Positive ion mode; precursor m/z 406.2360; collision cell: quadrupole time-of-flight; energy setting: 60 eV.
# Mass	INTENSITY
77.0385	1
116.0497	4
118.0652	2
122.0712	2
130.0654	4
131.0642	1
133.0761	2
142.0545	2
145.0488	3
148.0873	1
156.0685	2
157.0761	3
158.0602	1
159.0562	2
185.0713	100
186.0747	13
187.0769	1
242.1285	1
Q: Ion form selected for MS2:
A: [M+H]+
Q: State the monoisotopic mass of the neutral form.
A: 405.2277
Q: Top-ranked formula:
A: C22H27N7O
Q: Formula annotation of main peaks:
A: 185.0713 C11H9N2O+, 157.0761 C10H9N2+
Q: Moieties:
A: amide; tertiary amine; benzene ring; piperazine; pyrazole; pyrimidine
Q: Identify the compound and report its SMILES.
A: Cc1c(C(=O)NCCCN2CCN(c3ncccn3)CC2)cnn1-c1ccccc1
